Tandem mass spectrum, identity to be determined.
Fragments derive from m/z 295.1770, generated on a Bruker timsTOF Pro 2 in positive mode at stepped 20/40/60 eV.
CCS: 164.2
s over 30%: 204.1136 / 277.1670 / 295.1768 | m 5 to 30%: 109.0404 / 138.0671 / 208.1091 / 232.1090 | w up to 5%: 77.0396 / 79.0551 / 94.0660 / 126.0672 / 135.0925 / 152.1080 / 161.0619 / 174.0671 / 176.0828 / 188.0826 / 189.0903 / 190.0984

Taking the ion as [M+H]+, the neutral mass is 295.1770 - 1.0073 = 294.1697 Da.
Within 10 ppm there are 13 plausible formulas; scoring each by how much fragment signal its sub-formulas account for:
C14H22N4O3 +1.8 ppm, 94%
C8H23N8O2P +5.3 ppm, 85%
C12H19FN8 -6.6 ppm, 51%
C14H22F4N2 -7.4 ppm, 56%
Selected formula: C14H22N4O3 (error +1.8 ppm, RDBE 6).
Sub-formulas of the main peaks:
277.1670 C14H21N4O2+, loss of water (H2O)
232.1090 C12H14N3O2+, loss of C2H9NO
204.1136 C11H14N3O+, loss of C3H9NO2
138.0671 C6H8N3O+, loss of C8H15NO2
109.0404 C5H5N2O+, loss of C9H18N2O2
Rough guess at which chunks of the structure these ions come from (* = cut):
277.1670 *C1(CC(=O)N(C)C)CCCN(c2nccc(OC)n2)C1
232.1090 *C(=O)CC1(*)CCCN(c2nccc(OC)n2)C1
204.1136 *CC1(*)CCCN(c2nccc(OC)n2)C1
109.0404 *c1nccc(OC)n1
Here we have 2-[3-hydroxy-1-(4-methoxypyrimidin-2-yl)piperidin-3-yl]-N,N-dimethylacetamide, C14H22N4O3, whose SMILES is COc1ccnc(N2CCCC(O)(CC(=O)N(C)C)C2)n1.
